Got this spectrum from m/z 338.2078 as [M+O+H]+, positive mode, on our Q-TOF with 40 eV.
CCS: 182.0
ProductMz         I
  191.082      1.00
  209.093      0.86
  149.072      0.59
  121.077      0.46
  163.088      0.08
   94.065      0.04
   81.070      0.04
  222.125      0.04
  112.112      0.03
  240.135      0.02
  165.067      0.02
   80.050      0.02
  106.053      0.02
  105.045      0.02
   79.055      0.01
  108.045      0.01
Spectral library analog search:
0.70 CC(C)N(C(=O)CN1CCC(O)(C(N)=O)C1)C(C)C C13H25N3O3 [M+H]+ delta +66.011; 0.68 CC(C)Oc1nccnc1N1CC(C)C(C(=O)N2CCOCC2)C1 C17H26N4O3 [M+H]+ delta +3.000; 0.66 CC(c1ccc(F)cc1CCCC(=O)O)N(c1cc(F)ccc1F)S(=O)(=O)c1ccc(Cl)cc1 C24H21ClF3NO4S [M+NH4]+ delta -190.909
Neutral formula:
C17H27N3O3
Precursor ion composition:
C17H28N3O4+
Product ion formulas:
209.093 C10H13N2O3+; 191.082 C10H11N2O2+; 149.072 C8H9N2O+
Elucidated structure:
CC1Cc2c(C(=O)N(C)CC3(O)CCCC3)nn(C)c2C(C)O1
